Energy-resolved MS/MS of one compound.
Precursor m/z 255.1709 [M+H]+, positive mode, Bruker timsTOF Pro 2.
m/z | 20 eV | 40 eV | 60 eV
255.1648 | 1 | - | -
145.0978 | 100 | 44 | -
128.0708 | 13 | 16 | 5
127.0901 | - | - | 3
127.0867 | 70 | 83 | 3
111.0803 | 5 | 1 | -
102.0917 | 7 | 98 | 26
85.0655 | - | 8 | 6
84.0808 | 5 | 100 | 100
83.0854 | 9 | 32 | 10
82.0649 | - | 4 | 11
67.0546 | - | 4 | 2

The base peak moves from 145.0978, C6H13N2O2+, at the lowest energy to 84.0808, C5H10N+, at the highest.
Fragments: 145.0978 C6H13N2O2+, 128.0708 C6H10NO2+, 127.0867 C6H11N2O+, 102.0917 C5H12NO+, 84.0808 C5H10N+, 83.0854 C6H11+, 82.0649 C5H8N+
Formula: C13H22N2O3
Smiles: NC(=O)N1CCCC1COC(=O)CC1CCCC1
